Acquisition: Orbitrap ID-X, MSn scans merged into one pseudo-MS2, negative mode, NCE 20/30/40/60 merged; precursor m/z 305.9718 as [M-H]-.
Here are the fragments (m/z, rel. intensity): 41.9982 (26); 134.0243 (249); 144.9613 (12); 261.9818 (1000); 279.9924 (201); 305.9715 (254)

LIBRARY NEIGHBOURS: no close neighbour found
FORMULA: C14H7Cl2NO3
FRAGMENTS: 261.9818 C13H6Cl2NO-; 134.0243 C7H4NO2-
NEUTRAL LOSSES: CO2 (carbon dioxide) to 261.9818
CLASS: Azoles / Oxazoles
SMILES: O=C(O)c1ccc2nc(-c3cc(Cl)cc(Cl)c3)oc2c1
NAME: Tafamidis
